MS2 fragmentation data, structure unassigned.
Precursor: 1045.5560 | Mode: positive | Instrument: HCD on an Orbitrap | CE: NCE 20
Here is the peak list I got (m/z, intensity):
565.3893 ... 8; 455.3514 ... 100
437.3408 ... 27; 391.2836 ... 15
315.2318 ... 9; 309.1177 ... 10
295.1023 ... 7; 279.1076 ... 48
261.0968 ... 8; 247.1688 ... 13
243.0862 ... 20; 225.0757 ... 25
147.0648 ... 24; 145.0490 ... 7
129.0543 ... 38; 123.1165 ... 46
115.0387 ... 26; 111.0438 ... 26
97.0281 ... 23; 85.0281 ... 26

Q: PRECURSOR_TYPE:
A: [M+H]+
Q: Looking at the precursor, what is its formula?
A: C52H85O21+
Q: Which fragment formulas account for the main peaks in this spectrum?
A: 455.3514 C30H47O3+, 437.3408 C30H45O2+, 279.1076 C11H19O8+, 147.0648 C6H11O4+, 129.0543 C6H9O3+, 115.0387 C5H7O3+, 111.0438 C6H7O2+, 85.0281 C4H5O2+
Q: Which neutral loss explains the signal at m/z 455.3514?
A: C22H38O18
Q: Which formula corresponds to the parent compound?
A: C52H84O21
Q: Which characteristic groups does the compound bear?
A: alcohol; glycoside; steroid-type tetracycle
Q: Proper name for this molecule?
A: Jujuboside B
Q: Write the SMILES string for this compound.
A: CC(C)=CC1CC(C)(O)C2C3CCC4C5(C)CCC(OC6OCC(O)C(OC7OC(CO)C(O)C(O)C7OC7OCC(O)C(O)C7O)C6OC6OC(C)C(O)C(O)C6O)C(C)(C)C5CCC4(C)C34COC2(C4)O1
Q: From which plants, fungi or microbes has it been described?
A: Ziziphus jujuba, Ziziphus spina-christi, Hovenia dulcis
